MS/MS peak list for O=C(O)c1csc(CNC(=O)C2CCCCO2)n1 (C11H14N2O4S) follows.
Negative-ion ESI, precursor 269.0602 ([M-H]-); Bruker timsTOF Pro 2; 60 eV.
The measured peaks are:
70.983:14 97.000:25[C4H3NS-] 97.995:25 113.017:100[C4H5N2S-]
